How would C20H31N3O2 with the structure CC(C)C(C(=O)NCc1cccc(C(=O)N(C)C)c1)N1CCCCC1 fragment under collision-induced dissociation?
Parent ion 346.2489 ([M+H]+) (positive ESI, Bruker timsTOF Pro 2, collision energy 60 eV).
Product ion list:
72.0810 2 C4H10N+
84.0810 26 C5H10N+
110.0970 25 C7H12N+
124.1121 2 C8H14N+
125.1202 14 C8H15N+
140.1438 100 C9H18N+
